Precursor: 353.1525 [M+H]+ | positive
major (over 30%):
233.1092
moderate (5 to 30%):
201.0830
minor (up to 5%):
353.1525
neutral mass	352.1448
formula	C18H17FN6O
smiles	COC1CC(c2nnc3cnccn23)N(Cc2cc(F)ccc2C#N)C1
instrument	Bruker timsTOF Pro 2
collision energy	20 eV
ccs	176.8
